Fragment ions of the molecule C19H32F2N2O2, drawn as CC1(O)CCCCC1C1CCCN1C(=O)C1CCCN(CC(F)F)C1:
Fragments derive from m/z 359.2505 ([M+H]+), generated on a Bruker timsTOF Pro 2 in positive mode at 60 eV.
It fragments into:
strong (>30%): 148.0939 [C7H12F2N+]
medium (5-30%): 70.0652 [C4H8N+] 92.0312 [C3H4F2N+] 108.0624 [C4H8F2N+] 120.0625 [C5H8F2N+]
weak (<5%): 94.0468 [C3H6F2N+] 146.0782 [C7H10F2N+] 176.0884 [C8H12F2NO+]
Collision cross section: 184.3
